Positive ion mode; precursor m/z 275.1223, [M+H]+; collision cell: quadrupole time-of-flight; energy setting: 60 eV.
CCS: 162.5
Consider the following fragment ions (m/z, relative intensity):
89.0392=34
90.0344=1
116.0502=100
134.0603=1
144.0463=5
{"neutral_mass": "274.1140", "precursor_ion": "C15H19N2OS+", "fragments": "144.0463 C6H10NOS+, 116.0502 C8H6N+", "formula": "C15H18N2OS", "rdbe": "8", "groups": "amide, thioether, benzene ring, indole", "smiles": "C1(C)SCCN(C(=O)c2cccc3cc[nH]c23)C1C"}
